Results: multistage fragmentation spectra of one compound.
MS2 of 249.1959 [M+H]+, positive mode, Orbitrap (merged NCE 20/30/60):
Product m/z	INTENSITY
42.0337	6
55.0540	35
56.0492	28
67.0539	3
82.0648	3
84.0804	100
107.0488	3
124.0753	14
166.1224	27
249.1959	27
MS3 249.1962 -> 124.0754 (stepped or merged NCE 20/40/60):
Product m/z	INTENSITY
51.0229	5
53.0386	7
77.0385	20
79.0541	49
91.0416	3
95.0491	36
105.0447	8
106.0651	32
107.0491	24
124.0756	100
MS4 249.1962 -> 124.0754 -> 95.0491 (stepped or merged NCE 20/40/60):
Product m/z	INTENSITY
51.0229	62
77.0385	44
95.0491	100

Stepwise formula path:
C15H25N2O+ -(C8H15N)-> C7H10NO+ -(CH3N)-> C6H7O+
So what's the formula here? C15H24N2O. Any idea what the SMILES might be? Cc1cc(N)c(OC(C)C)cc1C1CCNCC1.
